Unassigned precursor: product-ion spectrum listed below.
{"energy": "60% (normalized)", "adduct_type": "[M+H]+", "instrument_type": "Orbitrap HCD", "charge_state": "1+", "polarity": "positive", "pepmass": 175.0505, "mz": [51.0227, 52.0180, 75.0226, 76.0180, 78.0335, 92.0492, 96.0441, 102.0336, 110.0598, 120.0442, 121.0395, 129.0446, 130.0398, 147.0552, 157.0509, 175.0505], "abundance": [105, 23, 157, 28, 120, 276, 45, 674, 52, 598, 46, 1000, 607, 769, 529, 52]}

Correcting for [M+H]+, the parent compound comes out at 175.0505 - 1.0073 = 174.0432 Da.
Only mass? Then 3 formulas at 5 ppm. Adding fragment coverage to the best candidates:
C9H6N2O2 +1.7 ppm, 76%
C4H9F3N2S -3.6 ppm, 0%
C6H7FN2O3 -4.9 ppm, 12%
m/z 129.0446 fits C9H6N2O2 (as C8H5N2+) and rules out C6H7FN2O3.
Assigned: C9H6N2O2; ppm error +1.7; rings + double bonds 8.
Working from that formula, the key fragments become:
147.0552 C8H7N2O+, loss of carbon monoxide (CO)
129.0446 C8H5N2+, loss of formic acid (or H2O + CO) (CH2O2)
Which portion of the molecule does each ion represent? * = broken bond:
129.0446 *c1cccc2nccnc12
Which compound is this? quinoxaline-5-carboxylic acid, C9H6N2O2, SMILES O=C(O)c1cccc2nccnc12.
